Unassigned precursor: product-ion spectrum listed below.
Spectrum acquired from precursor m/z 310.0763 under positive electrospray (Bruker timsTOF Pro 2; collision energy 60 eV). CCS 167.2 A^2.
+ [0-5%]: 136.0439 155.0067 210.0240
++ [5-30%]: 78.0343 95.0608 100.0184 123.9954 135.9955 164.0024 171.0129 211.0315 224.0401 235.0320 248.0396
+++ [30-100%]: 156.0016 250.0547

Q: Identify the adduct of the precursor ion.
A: [M+H]+
Q: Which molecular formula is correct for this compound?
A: C14H13ClFN3O2
Q: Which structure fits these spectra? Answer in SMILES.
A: COC(=O)C1CCn2c(nnc2-c2ccc(Cl)cc2F)C1
